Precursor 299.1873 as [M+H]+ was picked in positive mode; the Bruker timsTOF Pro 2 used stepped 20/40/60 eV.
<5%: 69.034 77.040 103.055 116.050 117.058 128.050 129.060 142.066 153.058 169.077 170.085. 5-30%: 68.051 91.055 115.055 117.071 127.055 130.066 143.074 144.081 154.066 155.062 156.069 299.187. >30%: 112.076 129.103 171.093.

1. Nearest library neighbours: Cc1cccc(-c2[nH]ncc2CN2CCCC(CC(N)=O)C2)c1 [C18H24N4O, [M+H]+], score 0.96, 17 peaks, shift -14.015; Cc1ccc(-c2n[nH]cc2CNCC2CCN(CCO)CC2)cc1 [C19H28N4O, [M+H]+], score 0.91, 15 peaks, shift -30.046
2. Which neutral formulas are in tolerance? C17H22N4O (+2.2 ppm), C16H27ClN2O (-3.9 ppm), C14H28F2O2S (+7.4 ppm); 17 CHNOPSFCl formulas within 10 ppm
3. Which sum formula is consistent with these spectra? C17H22N4O
4. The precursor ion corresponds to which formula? C17H23N4O+
5. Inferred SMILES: Cc1cccc(-c2[nH]ncc2CN2CCC(CC(N)=O)C2)c1
